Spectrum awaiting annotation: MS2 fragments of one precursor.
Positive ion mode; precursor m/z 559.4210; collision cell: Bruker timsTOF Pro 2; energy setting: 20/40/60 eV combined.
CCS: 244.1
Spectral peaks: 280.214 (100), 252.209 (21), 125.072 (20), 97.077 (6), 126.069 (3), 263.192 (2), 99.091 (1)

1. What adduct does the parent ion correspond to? [2M+H]+
2. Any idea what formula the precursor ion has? C28H51N10O2+
3. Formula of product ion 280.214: C14H26N5O+
4. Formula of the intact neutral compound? C14H25N5O
5. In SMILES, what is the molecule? NCCCn1cc(C(=O)NCCC2CCCCC2)nn1
